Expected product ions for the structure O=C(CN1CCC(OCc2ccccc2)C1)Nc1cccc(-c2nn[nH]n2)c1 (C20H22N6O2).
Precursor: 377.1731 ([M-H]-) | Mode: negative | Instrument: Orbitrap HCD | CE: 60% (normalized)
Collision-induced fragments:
mz 41.998 abund 5
mz 102.034 abund 7
mz 103.042 abund 100
mz 104.050 abund 76
mz 107.050 abund 9
mz 116.050 abund 4
mz 117.045 abund 5
mz 125.072 abund 5
mz 130.029 abund 4
mz 131.037 abund 13
mz 132.045 abund 6
mz 144.045 abund 9
mz 145.053 abund 12
mz 194.097 abund 4
